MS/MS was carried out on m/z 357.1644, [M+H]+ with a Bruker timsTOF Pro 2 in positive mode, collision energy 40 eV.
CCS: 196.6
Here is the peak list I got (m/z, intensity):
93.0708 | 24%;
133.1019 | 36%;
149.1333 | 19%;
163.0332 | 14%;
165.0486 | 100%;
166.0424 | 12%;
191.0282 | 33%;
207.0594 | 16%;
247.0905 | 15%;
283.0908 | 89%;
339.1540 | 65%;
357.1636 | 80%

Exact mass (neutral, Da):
356.1558
Looking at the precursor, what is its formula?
C20H25N2O2S+
Write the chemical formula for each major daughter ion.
339.1540 C20H23N2OS+, 283.0908 C16H15N2OS+, 165.0486 C8H9N2S+
Which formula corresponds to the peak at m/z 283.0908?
C16H15N2OS+
Molecular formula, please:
C20H24N2O2S
Substructures:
amide, alcohol, benzene ring, thiazole
Resolved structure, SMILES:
Cc1nc2ccc(NC(=O)CC34CC5CC(CC(O)(C5)C3)C4)cc2s1
What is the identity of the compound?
2-(3-hydroxyadamantan-1-yl)-N-(2-methyl-1,3-benzothiazol-6-yl)acetamide
